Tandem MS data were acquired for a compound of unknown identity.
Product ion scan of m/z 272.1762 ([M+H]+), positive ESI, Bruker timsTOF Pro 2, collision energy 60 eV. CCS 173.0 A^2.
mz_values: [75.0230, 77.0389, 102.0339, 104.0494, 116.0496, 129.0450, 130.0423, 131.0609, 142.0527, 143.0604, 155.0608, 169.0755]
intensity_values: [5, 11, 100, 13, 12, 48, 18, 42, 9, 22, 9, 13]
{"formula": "C16H21N3O", "groups": "alcohol; secondary amine; aniline nitrogen; nitrile; benzene ring; piperidine", "name": "4-(4-{[(1s,3s)-3-hydroxycyclobutyl]amino}piperidin-1-yl)benzonitrile", "smiles": "N#Cc1ccc(N2CCC(NC3CC(O)C3)CC2)cc1"}
